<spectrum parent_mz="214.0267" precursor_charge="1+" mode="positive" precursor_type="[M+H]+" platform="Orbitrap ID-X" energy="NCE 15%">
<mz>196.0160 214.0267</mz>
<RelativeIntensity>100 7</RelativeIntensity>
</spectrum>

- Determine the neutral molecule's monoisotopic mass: 213.0193
- What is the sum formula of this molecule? C9H8ClNO3
- Write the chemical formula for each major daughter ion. 196.0160 C9H7ClNO2+
- Which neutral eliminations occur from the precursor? H2O (water) to 196.0160
- Rings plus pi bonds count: 6
- Identify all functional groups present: carboxylic acid, amide, benzene ring, aryl chloride
- Identified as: 5-acetamido-2-chlorobenzoic acid
- Can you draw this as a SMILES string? CC(=O)Nc1ccc(Cl)c(C(=O)O)c1
